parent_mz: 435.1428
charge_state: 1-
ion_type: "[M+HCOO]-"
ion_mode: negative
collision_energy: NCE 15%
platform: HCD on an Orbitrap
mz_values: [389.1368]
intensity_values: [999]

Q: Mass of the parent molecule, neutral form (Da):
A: 390.1440
Q: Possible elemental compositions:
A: C20H18N6O3 (+1.4 ppm), C12H22F4N6O2S (-3.9 ppm), C14H19N10O2P (+4.1 ppm); 71 CHNOPSFCl formulas within 5 ppm
Q: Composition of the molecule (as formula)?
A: C20H18N6O3
Q: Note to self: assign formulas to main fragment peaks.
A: 389.1368 C20H17N6O3-
Q: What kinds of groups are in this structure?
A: amide, benzene ring, pyridine, pyrazole, pyrimidine
Q: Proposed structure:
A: CCn1c(=O)[nH]c2cc(C(=O)Nc3cnn(Cc4cccnc4)c3)ccc2c1=O
